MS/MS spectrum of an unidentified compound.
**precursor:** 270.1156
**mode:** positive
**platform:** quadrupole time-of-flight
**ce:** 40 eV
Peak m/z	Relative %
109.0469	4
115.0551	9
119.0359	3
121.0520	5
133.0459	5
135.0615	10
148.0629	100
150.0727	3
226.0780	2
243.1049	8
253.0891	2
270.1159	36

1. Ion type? [M+H]+
2. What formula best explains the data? C14H12FN5
3. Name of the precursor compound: 8-fluoro-2-{1H-pyrazolo[3,4-d]pyrimidin-4-yl}-1,2,3,4-tetrahydroisoquinoline
4. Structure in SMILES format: Fc1cccc2c1CN(c1ncnc3[nH]ncc13)CC2
